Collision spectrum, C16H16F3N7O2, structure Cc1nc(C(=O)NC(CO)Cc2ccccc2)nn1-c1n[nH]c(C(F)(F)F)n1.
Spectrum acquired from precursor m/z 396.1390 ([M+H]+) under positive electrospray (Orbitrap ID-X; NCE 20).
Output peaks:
<peaks>
91.0542,0.32
105.0699,0.02
117.0698,1.00
134.0964,0.79
160.0756,0.03
244.0557,0.04
262.0658,0.76
263.0501,0.08
274.0659,0.04
378.1281,0.34
396.1389,0.33
</peaks>
